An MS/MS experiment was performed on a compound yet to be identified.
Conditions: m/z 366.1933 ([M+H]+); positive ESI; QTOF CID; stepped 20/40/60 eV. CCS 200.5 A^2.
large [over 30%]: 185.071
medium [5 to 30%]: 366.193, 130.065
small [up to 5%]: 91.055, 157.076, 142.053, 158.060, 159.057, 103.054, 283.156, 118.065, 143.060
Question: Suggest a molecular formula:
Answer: C20H23N5O2
Question: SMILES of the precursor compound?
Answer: c1ccc(C)c(-n2cc(C(=O)N3CCN(Cc4cc(C)on4)CC3)cn2)c1
